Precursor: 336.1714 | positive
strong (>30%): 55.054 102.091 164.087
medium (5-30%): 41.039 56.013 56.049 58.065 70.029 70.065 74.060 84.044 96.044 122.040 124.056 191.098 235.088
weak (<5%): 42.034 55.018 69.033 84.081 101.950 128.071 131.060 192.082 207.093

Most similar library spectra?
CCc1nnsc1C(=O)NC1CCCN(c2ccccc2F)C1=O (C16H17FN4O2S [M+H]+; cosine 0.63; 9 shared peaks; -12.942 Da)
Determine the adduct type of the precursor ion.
[M+H]+
So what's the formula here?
C17H22FN3O3
Annotated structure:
N1(c2ccccc2F)CCCC(NC(=O)N2CCCOCC2)C1=O
MS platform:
Orbitrap ID-X
Collision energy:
NCE 60
